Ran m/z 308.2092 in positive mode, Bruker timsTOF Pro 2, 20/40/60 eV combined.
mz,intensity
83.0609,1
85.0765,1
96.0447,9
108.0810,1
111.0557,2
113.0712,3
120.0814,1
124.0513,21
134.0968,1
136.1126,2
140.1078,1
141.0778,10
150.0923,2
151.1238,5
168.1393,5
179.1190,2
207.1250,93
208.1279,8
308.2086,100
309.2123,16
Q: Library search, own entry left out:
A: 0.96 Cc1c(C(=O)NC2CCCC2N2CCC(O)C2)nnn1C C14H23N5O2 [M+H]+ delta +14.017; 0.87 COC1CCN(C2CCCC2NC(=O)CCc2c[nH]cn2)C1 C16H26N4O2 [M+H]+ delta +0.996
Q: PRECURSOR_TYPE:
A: [M+H]+
Q: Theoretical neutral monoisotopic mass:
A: 307.2008
Q: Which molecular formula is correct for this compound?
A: C15H25N5O2
Q: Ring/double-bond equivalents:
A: 6
Q: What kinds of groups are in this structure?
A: amide; methoxy; tertiary amine; pyrrolidine
Q: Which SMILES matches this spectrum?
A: C1(OC)CCN(C2CCCC2NC(=O)c2nnn(C)c2C)C1
